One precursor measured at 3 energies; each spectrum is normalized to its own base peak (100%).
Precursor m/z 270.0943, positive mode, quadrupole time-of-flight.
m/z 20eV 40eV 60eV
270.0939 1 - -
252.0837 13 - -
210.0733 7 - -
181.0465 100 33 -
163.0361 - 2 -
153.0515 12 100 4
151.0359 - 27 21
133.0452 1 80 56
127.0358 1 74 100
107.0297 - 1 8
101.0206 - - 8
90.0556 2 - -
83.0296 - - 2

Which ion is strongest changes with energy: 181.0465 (C10H7F2O+) at the low end, 127.0358 (C7H5F2+) at the high end.
adduct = [M+H]+
fragments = 252.0837 C13H12F2NO2+; 181.0465 C10H7F2O+; 153.0515 C9H7F2+; 151.0359 C9H5F2+; 133.0452 C9H6F+; 127.0358 C7H5F2+
formula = C13H13F2NO3
smiles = O=C(O)CCNC(=O)C1CC1c1cc(F)ccc1F
